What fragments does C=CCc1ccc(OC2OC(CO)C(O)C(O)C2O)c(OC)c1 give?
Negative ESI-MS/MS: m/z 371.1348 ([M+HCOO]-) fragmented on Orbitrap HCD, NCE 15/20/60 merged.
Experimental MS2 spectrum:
dominant [>30%]: 44.998 [CHO2-]. intermediate [5-30%]: 148.053 [C9H8O2-]. minor [<5%]: 119.050 [C8H7O-] / 145.029 [C9H5O2-] / 161.045 [C6H9O5-] / 163.076 [C10H11O2-] / 235.060 [C12H11O5-] / 265.070 [C13H13O6-] / 325.091 / 371.133.
